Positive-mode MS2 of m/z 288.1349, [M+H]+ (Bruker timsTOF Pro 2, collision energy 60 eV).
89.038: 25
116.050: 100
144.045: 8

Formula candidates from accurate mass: C15H17N3O3 (+2.2 ppm), C9H19F2N3O5 (-5.8 ppm), C8H14FN9O2 (+7.6 ppm), C15H20ClF2N (+8.3 ppm); 28 CHNOPSFCl formulas within 10 ppm. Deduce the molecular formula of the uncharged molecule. C15H17N3O3. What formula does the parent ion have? C15H18N3O3+. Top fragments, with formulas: 144.045 C9H6NO+, 116.050 C8H6N+. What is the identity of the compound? 4-hydroxy-1-(1H-indole-7-carbonyl)piperidine-4-carboxamide. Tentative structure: C(=O)(c1cccc2cc[nH]c12)N1CCC(O)(C(N)=O)CC1.
